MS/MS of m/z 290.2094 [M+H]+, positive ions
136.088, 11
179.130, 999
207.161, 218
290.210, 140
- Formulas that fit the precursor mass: C16H26F3N (+1.3 ppm), C14H23N7 (+2.2 ppm), C13H28ClN5 (-4.1 ppm), C13H27N3O4 (+6.8 ppm), C11H27N7S (-9.5 ppm); 7 CHNOPSFCl formulas within 10 ppm
- Best-fit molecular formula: C14H23N7
- What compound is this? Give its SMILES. CCCn1ncnc1CN1CCCCC1c1n[nH]c(C)n1
- Instrument: Bruker timsTOF Pro 2
- Which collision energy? 20 eV
- CCS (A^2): 168.5
